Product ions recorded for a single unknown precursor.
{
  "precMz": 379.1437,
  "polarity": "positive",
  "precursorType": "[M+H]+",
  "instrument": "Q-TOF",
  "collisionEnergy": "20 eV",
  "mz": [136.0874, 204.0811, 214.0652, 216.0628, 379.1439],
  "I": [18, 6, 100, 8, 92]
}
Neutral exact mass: 378.1362
Determine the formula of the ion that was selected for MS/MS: C17H23N4O4S+
Molecular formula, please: C17H22N4O4S
List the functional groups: amide; phenol; sulfonamide; benzene ring; pyrazole
SMILES: Cn1ncc2c1CCN(S(C)(=O)=O)C2C(=O)NCCc1cccc(O)c1
